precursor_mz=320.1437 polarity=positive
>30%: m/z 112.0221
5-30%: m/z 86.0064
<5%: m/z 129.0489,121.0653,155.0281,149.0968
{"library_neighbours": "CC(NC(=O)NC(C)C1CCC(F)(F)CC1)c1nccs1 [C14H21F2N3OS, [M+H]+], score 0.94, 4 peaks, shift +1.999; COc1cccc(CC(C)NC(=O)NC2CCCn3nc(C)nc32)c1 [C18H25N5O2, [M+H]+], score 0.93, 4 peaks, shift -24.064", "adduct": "[M+H]+", "formula": "C16H21N3O2S", "rdbe": "8", "name": "1-[1-(3-methylphenoxy)propan-2-yl]-3-[1-(1,3-thiazol-2-yl)ethyl]urea", "smiles": "Cc1cccc(OCC(C)NC(=O)NC(C)c2nccs2)c1", "instrument": "Bruker timsTOF Pro 2", "collision_energy": "40 eV", "ccs": "174.1"}
